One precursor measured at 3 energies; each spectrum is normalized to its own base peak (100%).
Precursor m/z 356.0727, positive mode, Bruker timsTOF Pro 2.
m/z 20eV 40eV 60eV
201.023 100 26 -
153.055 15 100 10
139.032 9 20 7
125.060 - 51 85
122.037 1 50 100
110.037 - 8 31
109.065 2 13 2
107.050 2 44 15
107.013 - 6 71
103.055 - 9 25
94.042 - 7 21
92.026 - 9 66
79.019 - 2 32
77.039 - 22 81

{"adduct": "[M+H]+", "formula": "C16H18ClNO4S", "smiles": "COc1ccc(S(=O)(=O)NCCc2ccc(Cl)cc2)c(OC)c1"}
